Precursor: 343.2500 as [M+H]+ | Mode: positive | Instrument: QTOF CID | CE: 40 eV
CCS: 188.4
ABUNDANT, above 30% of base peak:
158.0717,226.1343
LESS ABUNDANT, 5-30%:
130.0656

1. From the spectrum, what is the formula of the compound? C20H30N4O
2. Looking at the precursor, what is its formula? C20H31N4O+
3. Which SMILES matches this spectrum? c1(-c2ccccn2)nn(C2CCCC2)cc1CNCC(C)(O)C(C)C
4. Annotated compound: 1-({[1-cyclopentyl-3-(pyridin-2-yl)-1H-pyrazol-4-yl]methyl}amino)-2,3-dimethylbutan-2-ol
